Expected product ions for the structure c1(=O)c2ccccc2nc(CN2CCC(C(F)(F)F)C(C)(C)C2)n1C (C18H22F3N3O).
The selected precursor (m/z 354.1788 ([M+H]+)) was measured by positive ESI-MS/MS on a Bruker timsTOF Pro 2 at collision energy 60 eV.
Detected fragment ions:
109.0452/4
111.0610/8
125.0766/5
131.0672/4
154.1033/9
166.0848/9
174.1095/13
194.1156/100
